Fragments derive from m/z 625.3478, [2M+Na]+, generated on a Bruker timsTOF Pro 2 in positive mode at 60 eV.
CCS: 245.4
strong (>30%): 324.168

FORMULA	C17H23N3O2
FRAGMENTS	324.168 C17H23N3NaO2+
